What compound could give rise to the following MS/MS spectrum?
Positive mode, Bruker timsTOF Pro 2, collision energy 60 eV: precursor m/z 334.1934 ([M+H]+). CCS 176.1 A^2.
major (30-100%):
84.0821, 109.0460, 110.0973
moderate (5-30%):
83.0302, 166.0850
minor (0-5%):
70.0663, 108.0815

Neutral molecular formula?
C18H24FN3O2
Proposed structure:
NC(=O)C1CCCN1C1CCN(C(=O)Cc2ccccc2F)CC1
